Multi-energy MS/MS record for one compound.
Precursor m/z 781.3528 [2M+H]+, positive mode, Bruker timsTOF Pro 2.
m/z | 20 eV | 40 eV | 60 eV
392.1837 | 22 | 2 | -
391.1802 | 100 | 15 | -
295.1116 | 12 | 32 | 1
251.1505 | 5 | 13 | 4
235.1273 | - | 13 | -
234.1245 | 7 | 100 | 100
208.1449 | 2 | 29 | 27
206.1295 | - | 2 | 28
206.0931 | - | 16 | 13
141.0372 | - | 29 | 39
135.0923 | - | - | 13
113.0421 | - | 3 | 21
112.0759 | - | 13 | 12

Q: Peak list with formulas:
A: 251.1505 C12H19N4O2+; 234.1245 C12H16N3O2+; 208.1449 C11H18N3O+; 206.1295 C11H16N3O+; 206.0931 C10H12N3O2+; 141.0372 C7H9OS+; 135.0923 C8H11N2+; 113.0421 C6H9S+
Q: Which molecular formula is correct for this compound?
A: C19H26N4O3S
Q: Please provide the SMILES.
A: CCN1C(=O)CC(C(=O)NC(CO)c2sccc2C)C1c1cnn(C)c1C
